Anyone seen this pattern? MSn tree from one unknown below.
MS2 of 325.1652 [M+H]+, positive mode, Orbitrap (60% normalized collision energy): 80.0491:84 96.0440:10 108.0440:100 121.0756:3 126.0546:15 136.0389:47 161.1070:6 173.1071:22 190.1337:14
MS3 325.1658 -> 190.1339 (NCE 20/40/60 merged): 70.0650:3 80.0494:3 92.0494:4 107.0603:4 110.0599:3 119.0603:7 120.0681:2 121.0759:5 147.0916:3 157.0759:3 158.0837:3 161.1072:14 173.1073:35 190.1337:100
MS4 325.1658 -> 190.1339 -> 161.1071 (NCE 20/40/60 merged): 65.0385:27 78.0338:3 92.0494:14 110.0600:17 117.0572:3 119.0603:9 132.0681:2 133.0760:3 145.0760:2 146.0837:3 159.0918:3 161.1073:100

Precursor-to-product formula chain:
C18H21N4O2+ -(C7H5NO2)-> C11H16N3+ -(CH3N)-> C10H13N2+
Elemental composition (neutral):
C18H20N4O2
Inferred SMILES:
O=C(Cn1ccccc1=O)N1Cc2ncccc2N2CCCC2C1
